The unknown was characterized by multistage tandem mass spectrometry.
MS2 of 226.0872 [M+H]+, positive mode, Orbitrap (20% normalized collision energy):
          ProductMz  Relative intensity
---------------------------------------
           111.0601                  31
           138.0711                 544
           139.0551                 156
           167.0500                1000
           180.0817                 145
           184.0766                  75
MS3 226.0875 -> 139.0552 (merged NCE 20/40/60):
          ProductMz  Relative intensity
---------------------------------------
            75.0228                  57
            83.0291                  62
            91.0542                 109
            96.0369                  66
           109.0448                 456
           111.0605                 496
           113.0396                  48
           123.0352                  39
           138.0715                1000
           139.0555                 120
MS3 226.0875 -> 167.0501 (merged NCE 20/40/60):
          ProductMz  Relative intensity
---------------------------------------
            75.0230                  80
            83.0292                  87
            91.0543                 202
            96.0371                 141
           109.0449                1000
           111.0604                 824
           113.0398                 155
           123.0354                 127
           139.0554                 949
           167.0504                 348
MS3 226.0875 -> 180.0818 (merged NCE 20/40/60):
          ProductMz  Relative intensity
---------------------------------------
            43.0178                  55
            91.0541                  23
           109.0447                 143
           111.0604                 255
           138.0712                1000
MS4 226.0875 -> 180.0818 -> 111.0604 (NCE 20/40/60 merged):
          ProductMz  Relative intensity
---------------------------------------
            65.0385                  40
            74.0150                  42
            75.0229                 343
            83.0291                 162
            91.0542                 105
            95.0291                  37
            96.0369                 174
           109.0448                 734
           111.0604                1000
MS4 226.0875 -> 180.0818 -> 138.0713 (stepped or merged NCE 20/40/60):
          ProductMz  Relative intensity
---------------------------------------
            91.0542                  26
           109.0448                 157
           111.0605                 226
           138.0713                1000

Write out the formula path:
C11H13FNO3+ -(C3H5NO2)-> C8H8FO+
C11H13FNO3+ -(C2H5NO)-> C9H8FO2+
C11H13FNO3+ -(CH2O2)-> C10H11FNO+ -(C3H3NO)-> C7H8F+
C11H13FNO3+ -(CH2O2)-> C10H11FNO+ -(C2H2O)-> C8H9FN+
1. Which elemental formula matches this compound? C11H12FNO3
2. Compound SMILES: Cc1cc(C(NC(C)=O)C(=O)O)ccc1F
